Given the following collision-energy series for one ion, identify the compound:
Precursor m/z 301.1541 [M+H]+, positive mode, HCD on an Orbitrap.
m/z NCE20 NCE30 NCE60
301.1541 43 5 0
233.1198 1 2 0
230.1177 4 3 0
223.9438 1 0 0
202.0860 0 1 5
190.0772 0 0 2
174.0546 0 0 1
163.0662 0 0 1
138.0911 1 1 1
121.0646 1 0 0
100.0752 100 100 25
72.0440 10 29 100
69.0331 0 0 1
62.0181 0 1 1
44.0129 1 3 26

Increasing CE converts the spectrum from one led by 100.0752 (C5H10NO+) to one led by 72.0440 (C3H6NO+).
FRAGMENTS	100.0752 C5H10NO+, 72.0440 C3H6NO+
FORMULA	C17H20N2O3
SMILES	CCN(CC)C(=O)Oc1cc(=O)n2c3c(cccc13)CCC2
NAME	5-oxo-2,3-dihydro-1H,5H-pyrido[3,2,1-ij]quinolin-7-yl diethylcarbamate
